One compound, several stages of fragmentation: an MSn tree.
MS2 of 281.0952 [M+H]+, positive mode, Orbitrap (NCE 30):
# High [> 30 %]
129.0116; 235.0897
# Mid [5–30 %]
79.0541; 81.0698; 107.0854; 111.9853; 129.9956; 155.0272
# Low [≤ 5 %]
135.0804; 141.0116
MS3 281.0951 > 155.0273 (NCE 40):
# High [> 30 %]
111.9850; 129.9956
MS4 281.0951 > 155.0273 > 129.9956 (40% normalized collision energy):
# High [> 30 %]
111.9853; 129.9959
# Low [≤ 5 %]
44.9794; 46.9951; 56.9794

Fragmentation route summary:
C13H17N2O3S+ -(C7H10O2)-> C6H7N2OS+
- Which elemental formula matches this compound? C13H16N2O3S
- Please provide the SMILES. O=C(O)C1CC2CCCCC2N1C(=O)c1cscn1
